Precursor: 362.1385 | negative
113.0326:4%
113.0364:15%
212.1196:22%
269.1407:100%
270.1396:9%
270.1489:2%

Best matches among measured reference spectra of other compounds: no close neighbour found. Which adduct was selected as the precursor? [M+Cl]-. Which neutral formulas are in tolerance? C17H21N5O2 (-1.3 ppm), C14H30FNO2S2 (-3.4 ppm), C14H27F2NO3S (+3.4 ppm), C10H26N5O5P (+5.9 ppm); 27 CHNOPSFCl formulas within 10 ppm. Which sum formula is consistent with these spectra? C17H21N5O2. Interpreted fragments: 269.1407 C15H17N4O-, 212.1196 C13H14N3-, 113.0364 C4H5N2O2-. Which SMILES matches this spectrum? CNC(=O)NCC(=O)Nc1ccc(-c2ncc3n2CCCC3)cc1. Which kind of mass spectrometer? Bruker timsTOF Pro 2. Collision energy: 40 eV. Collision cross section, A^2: 198.1.
